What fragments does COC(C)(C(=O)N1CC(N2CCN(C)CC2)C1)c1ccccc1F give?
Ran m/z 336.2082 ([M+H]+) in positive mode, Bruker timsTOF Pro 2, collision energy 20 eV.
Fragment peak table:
97.077 (3) C5H9N2+
113.108 (5) C6H13N2+
139.123 (44) C8H15N2+
153.071 (7) C9H10FO+
166.135 (3)
276.188 (9) C16H23FN3+
304.183 (23) C17H23FN3O+
336.209 (100) C18H27FN3O2+
